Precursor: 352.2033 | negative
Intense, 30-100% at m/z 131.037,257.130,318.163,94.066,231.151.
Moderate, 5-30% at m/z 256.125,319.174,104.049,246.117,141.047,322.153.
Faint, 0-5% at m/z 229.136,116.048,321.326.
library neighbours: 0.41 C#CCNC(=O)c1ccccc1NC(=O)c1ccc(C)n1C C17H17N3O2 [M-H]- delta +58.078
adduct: [M-H]-
formula: C21H27N3O2
smiles: C(=O)(Nc1ccc(C(=O)N2CCCC(C)C2)cc1C)c1ccc(C)n1C
name: 1,5-dimethyl-N-[2-methyl-4-(3-methylpiperidine-1-carbonyl)phenyl]-1H-pyrrole-2-carboxamide
instrument: Bruker timsTOF Pro 2
collision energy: 60 eV
ccs: 201.3
